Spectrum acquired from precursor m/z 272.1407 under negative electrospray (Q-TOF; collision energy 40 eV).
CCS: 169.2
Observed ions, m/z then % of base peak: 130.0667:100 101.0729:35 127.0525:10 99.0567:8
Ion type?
[M-H]-
From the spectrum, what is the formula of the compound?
C15H19N3O2
Give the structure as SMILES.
CCNC(=O)CNC(=O)Cn1cc(C)c2ccccc21
